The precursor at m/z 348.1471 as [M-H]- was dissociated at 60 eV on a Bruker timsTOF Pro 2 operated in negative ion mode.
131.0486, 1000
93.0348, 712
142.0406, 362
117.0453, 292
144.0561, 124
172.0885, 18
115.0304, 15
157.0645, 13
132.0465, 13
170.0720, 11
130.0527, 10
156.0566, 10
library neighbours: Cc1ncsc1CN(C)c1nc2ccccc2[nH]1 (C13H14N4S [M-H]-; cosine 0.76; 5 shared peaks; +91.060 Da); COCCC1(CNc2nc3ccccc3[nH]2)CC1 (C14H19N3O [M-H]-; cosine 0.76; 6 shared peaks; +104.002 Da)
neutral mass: 349.1539
formula: C19H19N5O2
fragments: 142.0406 C8H4N3-; 131.0486 C9H7O-; 93.0348 C6H5O-
smiles: c1(-c2ccccc2NC(=O)C(C)Oc2ccccc2)nnnn1C1CC1
